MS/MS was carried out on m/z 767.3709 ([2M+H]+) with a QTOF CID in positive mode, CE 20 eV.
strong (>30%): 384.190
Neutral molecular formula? C19H24F3N3O2
